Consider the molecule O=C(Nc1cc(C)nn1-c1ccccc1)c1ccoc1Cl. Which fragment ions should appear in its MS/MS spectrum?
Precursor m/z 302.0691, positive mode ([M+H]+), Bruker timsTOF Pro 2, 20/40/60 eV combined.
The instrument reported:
STRONG (30-100%)	302.070 [C15H13ClN3O2+]	128.974 [C5H2ClO2+]
MEDIUM (5-30%)	86.964	72.985 [C3H2Cl+]	175.087
WEAK (0-5%)	100.980 [C4H2ClO+]	174.103 [C10H12N3+]	266.093 [C15H12N3O2+]	200.082 [C11H10N3O+]
Ion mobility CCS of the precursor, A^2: 164.6
